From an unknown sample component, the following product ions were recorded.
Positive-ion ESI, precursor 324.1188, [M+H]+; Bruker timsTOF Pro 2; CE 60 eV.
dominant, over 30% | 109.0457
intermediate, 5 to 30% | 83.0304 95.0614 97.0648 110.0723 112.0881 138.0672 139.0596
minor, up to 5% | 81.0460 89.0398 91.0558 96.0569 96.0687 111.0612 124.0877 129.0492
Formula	C15H18FN3O2S
Smiles	COc1ccc(F)cc1CSCC(=O)Nc1cc(C)nn1C
